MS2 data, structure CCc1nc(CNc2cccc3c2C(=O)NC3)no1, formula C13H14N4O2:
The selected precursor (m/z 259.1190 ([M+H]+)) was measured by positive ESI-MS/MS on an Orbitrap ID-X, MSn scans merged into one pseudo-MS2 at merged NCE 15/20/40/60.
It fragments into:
strong (>30%): 161.0709
medium (5-30%): 89.0385 104.0494 116.0494 132.0443 133.0521 143.0603 159.0552 160.0869 203.0927
weak (<5%): 63.0228 106.0650 133.0759 134.0599 216.1132 259.1186
